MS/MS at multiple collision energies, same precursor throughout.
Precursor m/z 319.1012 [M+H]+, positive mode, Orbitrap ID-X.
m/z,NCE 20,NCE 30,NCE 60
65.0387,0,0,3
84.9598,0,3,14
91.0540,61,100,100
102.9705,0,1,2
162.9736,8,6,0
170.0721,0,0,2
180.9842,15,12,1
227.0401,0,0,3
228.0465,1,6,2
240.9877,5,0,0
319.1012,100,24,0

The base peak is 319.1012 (C18H15N4S+) when the collision energy is low and 91.0540 (C7H7+) when it is high.
fragments: 91.0540 C7H7+
formula: C18H14N4S
smiles: c1ccc(CSc2nnc3ccc(-c4ccccc4)nn23)cc1
